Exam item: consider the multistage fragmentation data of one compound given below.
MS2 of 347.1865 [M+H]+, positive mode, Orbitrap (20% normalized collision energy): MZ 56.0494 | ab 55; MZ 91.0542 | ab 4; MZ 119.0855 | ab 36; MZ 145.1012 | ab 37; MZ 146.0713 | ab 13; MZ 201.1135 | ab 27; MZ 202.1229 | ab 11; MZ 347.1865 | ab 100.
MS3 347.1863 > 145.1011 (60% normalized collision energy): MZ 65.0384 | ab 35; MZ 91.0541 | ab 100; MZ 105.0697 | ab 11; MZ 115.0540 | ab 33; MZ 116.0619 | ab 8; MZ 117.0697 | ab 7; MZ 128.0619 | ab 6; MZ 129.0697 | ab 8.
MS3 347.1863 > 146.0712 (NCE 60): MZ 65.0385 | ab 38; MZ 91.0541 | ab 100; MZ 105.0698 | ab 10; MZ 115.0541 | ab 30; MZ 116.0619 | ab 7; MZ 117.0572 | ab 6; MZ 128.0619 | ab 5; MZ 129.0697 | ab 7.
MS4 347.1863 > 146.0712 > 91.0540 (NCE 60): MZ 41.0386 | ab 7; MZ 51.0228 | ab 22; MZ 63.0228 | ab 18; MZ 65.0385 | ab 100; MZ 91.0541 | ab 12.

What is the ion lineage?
C21H23N4O+ -(C13H15NO)-> C8H8N3+ -(CHN3)-> C7H7+
Formula: C21H22N4O
Smiles: CCC(C(=O)N1CC(n2cc(-c3ccccc3)nn2)C1)c1ccccc1
